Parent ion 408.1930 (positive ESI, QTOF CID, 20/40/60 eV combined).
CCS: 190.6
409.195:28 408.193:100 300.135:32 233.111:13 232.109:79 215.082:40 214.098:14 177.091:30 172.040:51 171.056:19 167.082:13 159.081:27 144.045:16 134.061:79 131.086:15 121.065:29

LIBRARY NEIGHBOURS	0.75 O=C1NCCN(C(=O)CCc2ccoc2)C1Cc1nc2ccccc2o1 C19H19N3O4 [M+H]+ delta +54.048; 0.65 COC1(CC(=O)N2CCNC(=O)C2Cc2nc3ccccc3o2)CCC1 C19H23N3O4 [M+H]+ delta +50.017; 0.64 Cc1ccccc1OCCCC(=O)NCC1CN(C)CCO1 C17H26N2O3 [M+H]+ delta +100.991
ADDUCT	[M+H]+
CANDIDATE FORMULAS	C11H28F3N9S2 (-1.0 ppm), C10H24F3N9O5 (+1.2 ppm), C13H23F6N7O (-2.7 ppm), C23H25N3O4 (+3.0 ppm), C11H25F4N9OS (+4.5 ppm); 106 CHNOPSFCl formulas within 10 ppm
FORMULA	C23H25N3O4
PRECURSOR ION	C23H26N3O4+
FRAGMENTS	232.109 C12H14N3O2+; 172.040 C10H6NO2+; 134.061 C8H8NO+
SMILES	Cc1ccccc1OCCCC(=O)N1CCNC(=O)C1Cc1nc2ccccc2o1
